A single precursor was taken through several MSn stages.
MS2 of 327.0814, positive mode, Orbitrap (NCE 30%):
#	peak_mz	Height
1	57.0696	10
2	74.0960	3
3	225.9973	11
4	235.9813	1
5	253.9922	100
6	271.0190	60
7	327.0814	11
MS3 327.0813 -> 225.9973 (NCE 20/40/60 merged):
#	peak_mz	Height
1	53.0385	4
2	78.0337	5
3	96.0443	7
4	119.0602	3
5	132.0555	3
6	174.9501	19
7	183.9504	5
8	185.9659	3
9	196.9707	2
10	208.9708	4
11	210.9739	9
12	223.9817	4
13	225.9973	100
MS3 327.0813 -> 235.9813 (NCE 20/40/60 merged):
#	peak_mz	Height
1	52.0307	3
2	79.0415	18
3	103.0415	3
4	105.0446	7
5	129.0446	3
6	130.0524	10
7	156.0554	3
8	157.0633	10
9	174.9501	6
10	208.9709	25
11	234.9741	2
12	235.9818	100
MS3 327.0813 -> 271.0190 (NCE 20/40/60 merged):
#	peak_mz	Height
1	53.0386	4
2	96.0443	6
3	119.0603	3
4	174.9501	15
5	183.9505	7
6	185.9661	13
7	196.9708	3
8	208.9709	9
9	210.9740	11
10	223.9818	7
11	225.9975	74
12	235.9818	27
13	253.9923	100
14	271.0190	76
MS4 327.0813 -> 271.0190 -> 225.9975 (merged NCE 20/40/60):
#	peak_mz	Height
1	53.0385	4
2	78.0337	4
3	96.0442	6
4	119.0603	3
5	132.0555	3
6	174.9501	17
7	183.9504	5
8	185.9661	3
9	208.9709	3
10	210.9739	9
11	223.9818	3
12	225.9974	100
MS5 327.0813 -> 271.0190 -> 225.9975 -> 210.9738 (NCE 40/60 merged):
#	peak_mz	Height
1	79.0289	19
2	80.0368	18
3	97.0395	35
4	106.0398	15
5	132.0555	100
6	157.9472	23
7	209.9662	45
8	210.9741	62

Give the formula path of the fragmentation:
C13H20BrN4O+ -(C5H11NO)-> C8H9BrN3+
C13H20BrN4O+ -(C4H13NO)-> C9H7BrN3+
C13H20BrN4O+ -(C4H8)-> C9H12BrN4O+ -(CH3NO)-> C8H9BrN3+ -(CH3)-> C7H6BrN3+
Ionized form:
[M+H]+
Molecular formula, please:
C13H19BrN4O
Molecular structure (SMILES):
CC(C)(C)NC(=O)C1CCN(c2ncc(Br)cn2)C1
